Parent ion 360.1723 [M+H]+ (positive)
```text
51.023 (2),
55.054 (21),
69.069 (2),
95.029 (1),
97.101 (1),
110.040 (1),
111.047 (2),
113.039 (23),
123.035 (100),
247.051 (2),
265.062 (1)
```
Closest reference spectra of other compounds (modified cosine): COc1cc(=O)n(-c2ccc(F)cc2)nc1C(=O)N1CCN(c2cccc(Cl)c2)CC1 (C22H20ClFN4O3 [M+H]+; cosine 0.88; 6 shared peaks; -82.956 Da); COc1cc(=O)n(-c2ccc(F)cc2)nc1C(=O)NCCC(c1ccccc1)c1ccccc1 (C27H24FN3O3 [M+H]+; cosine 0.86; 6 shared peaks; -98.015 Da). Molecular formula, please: C19H22FN3O3. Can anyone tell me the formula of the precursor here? C19H23FN3O3+. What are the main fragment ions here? 55.054 C4H7+. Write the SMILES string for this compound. COc1cc(=O)n(-c2ccc(F)cc2)nc1C(=O)NC1CCCCCC1. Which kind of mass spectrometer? Orbitrap ID-X. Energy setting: 60% (normalized).
